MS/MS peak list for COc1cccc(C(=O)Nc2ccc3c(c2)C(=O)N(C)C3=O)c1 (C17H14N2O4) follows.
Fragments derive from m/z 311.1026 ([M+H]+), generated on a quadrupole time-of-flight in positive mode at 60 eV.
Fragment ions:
# ≤ 5 %
75.0240 175.0498
# 5–30 %
79.0555 90.0347 94.0423 103.0185 118.0297 135.0450
# > 30 %
77.0400 92.0267 107.0501
